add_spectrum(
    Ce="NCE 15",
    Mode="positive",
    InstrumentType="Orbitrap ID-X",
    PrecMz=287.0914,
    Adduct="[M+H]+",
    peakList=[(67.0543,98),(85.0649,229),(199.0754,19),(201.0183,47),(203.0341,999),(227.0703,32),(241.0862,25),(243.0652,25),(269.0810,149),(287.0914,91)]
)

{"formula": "C16H14O5", "fragments": "269.0810 C16H13O4+, 203.0341 C11H7O4+, 85.0649 C5H9O+", "class": "Phenylpropanoids and polyketides > Coumarins and derivatives > Furanocoumarins", "np_class": "Shikimates and Phenylpropanoids > Coumarins", "groups": "benzene ring; furan; epoxide", "name": "Heraclenin", "smiles": "CC1(C)OC1COc1c2occc2cc2ccc(=O)oc12", "main_family": "Apiaceae"}
